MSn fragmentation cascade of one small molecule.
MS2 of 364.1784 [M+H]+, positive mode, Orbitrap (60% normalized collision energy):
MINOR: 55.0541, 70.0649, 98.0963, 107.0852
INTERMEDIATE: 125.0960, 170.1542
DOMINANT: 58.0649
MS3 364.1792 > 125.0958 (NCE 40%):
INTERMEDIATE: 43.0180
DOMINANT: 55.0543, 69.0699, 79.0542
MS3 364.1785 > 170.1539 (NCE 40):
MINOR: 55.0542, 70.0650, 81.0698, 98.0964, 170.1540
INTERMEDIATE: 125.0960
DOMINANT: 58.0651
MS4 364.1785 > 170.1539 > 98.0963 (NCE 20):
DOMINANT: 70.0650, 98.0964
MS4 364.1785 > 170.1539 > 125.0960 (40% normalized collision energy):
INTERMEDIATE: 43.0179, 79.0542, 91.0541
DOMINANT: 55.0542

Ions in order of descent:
C19H27ClN3O2+ -(C11H14ClN3O)-> C8H13O+
C19H27ClN3O2+ -(C9H7ClN2O)-> C10H20NO+ -(C4H8O)-> C6H12N+
C19H27ClN3O2+ -(C9H7ClN2O)-> C10H20NO+ -(C2H7N)-> C8H13O+
{"formula": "C19H26ClN3O2", "smiles": "CC(C)C1(CO)CCCN(CCc2nc(-c3cccc(Cl)c3)no2)C1"}
